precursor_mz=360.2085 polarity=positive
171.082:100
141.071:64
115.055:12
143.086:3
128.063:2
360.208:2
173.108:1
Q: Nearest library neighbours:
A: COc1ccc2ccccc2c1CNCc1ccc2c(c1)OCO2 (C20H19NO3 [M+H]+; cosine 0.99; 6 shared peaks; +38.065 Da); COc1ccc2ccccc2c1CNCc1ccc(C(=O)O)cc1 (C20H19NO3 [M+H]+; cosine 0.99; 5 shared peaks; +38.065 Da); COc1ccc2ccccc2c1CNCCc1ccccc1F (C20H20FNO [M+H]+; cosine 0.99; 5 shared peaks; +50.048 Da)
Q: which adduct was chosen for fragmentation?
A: [M+H]+
Q: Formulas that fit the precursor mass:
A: C17H30ClF4N (+2.6 ppm), C12H30FN5O4S (+2.7 ppm), C23H25N3O (+4.1 ppm), C10H30N7O5P (-9.4 ppm); 40 CHNOPSFCl formulas within 10 ppm
Q: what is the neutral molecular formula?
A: C23H25N3O
Q: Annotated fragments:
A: 171.082 C12H11O+, 141.071 C11H9+, 115.055 C9H7+
Q: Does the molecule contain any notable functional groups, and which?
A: methoxy, secondary amine, benzene ring, imidazole
Q: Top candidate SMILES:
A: COc1ccc2ccccc2c1CNC(c1nc2ccccc2[nH]1)C(C)C
Q: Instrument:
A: Bruker timsTOF Pro 2
Q: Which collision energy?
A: stepped 20/40/60 eV
